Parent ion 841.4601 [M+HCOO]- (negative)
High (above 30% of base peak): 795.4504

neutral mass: 796.4609
formula: C42H68O14
precursor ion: C43H69O16-
fragments: 795.4504 C42H67O14-
neutral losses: CH2O2 (formic acid from the adduct) to 795.4504
np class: Terpenoids; Triterpenoids
groups: carboxylic acid, alcohol, glycoside
smiles: C1CC(C)(C)CC2C3=CCC4C5(C)CCC(OC6OC(CO)C(O)C(O)C6OC6OC(CO)C(O)C(O)C6O)C(C)(CO)C5CCC4(C)C3(C)CCC12C(=O)O
name: (3beta,5xi,9xi)-3-{[2-O-(beta-D-Glucopyranosyl)-beta-D-glucopyranosyl]oxy}-23-hydroxyolean-12-en-28-oic acid
main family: Araliaceae
instrument: Orbitrap ID-X
collision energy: NCE 15
